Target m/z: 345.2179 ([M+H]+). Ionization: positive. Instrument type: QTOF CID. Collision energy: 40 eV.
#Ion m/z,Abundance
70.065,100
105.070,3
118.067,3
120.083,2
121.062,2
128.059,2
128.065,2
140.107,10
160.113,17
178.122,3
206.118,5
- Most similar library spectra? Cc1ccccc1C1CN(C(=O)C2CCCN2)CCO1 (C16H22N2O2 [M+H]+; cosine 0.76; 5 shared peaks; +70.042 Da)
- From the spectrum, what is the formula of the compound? C20H28N2O3
- Determine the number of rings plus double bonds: 8
- Structural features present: amide, benzene ring, morpholine, pyrrolidine
- What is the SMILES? CCCC(=O)N1CCCC1C(=O)N1CC(C)OC(c2ccccc2)C1
